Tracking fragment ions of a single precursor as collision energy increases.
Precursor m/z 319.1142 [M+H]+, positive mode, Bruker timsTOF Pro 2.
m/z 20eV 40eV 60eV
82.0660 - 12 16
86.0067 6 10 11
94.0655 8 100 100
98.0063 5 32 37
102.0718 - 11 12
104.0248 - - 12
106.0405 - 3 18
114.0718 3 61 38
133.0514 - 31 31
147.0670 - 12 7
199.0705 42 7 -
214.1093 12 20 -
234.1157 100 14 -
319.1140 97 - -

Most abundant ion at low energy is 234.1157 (C11H13FN5+); at high energy it is 94.0655 (C6H8N+).
formula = C14H15FN6S
smiles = n1cc(NCC2CC(F)CN2Cc2nccs2)ncc1C#N
